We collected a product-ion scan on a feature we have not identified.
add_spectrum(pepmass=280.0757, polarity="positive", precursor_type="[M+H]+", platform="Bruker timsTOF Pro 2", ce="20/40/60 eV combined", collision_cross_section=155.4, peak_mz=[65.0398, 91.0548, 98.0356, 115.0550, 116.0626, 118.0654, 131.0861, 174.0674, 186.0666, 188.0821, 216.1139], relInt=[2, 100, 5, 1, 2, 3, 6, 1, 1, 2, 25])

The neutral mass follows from [M+H]+ as 280.0757 - 1.0073 = 279.0684 Da.
Tolerance 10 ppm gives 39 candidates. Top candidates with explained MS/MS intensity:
C9H14FN3O4S -1.7 ppm, 98%
C12H13N3O3S +2.4 ppm, 100%
C10H18NO4PS -3.6 ppm, 99%
Equal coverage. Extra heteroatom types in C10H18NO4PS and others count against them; C12H13N3O3S stands (+2.4 ppm, RDBE 8).
Assigned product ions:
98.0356 C3H4N3O+, loss of C9H10O2S
91.0548 C7H7+, loss of C5H7N3O3S; benzyl/tropylium
Parts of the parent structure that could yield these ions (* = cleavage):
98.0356 *Cn1c(*)n[nH]c1=O
91.0548 *Cc1ccccc1
What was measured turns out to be C=CCn1c(S(=O)(=O)Cc2ccccc2)n[nH]c1=O, i.e. C12H13N3O3S.
Remember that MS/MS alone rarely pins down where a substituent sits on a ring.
